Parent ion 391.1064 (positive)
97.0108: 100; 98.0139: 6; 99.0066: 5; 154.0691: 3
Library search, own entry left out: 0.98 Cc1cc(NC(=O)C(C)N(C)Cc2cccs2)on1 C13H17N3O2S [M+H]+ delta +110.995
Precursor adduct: [M+H]+
Formulas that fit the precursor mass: C14H22ClF3N2O3S (-0.1 ppm), C18H19FN4OS2 (+1.8 ppm), C10H24ClN6O4PS (-3.8 ppm), C18H19F4O3P (-4.3 ppm), C22H21Cl2FO (+9.7 ppm); 171 CHNOPSFCl formulas within 10 ppm
So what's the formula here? C18H19FN4OS2
What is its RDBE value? 11
Structural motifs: amide; tertiary amine; benzene ring; thiophene; aryl fluoride
Annotated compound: 5-({ethyl[(thiophen-2-yl)methyl]amino}methyl)-N-[(4-fluorophenyl)methyl]-1,3,4-thiadiazole-2-carboxamide
Proposed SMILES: C(c1cccs1)N(CC)Cc1nnc(C(=O)NCc2ccc(F)cc2)s1
MS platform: Bruker timsTOF Pro 2
Energy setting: 40 eV
CCS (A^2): 200.0
